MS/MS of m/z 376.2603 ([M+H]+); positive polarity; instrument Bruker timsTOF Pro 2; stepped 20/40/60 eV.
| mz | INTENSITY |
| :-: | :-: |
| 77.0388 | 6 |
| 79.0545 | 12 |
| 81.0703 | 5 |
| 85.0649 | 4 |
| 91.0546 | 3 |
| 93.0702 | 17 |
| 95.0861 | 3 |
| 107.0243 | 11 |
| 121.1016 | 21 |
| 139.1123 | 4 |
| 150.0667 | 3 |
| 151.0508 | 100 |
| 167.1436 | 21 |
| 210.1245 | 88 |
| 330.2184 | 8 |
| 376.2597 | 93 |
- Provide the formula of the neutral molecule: C21H33N3O3
- Can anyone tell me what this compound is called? N-{3-ethoxyspiro[3.5]nonan-1-yl}-N-propyl-5H,6H,8H-imidazo[2,1-c][1,4]oxazine-2-carboxamide
- Proposed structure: CCCN(C(=O)c1cn2c(n1)COCC2)C1CC(OCC)C12CCCCC2
